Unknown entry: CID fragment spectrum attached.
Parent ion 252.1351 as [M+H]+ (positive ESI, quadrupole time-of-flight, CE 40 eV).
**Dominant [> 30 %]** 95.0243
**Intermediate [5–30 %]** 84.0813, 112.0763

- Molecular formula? C12H17N3O3
- Ring/double-bond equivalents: 6
- Structure, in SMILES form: CCOC(=O)C1CCCN(C(=O)c2cc[nH]n2)C1
